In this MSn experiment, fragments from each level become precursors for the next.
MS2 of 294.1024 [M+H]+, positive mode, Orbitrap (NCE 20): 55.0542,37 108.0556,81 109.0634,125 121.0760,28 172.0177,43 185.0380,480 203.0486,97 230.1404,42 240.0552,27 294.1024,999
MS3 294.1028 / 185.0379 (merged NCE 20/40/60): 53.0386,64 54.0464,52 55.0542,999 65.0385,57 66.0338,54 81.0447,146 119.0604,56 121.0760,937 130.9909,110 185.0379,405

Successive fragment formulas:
C12H16N5O2S+, minus C5H7N3 gives C7H9N2O2S+
Formula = C12H15N5O2S
Smiles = CN(c1cnccn1)S(=O)(=O)c1cnn(C2CCC2)c1
